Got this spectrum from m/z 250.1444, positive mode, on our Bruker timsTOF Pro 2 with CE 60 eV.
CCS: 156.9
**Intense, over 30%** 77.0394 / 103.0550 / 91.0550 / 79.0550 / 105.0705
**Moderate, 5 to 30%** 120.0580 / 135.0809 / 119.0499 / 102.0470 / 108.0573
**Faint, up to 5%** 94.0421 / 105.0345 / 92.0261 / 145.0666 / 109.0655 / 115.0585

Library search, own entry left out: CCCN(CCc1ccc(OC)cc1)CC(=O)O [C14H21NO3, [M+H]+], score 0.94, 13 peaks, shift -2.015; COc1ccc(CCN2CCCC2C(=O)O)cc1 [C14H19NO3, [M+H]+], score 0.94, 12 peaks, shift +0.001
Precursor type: [M+H]+
Provide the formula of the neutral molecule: C14H19NO3
Can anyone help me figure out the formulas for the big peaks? 105.0705 C8H9+, 103.0550 C8H7+, 91.0550 C7H7+, 79.0550 C6H7+, 77.0394 C6H5+
Proposed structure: COc1cccc(CCNC(=O)C2CCOC2)c1
